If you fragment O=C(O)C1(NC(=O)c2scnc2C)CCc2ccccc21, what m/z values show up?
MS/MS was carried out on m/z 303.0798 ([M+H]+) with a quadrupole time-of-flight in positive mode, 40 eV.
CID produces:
73.012 12
91.055 3
100.022 86
105.071 5
115.055 31
117.071 8
126.001 20
132.081 7
133.065 25
143.028 100
158.061 9
257.076 6
Ion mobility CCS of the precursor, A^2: 172.9
